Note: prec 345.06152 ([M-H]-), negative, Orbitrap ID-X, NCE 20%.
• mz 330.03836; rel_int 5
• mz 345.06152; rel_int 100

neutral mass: 346.0689
formula: C17H14O8
fragments: 330.03836 C16H10O8-
class: Flavonoids
np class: Shikimates and Phenylpropanoids; Flavonoids
name: Syringetin
smiles: COc1cc(-c2oc3cc(O)cc(O)c3c(=O)c2O)cc(OC)c1O
reported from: Pinus halepensis, Pinus brutia
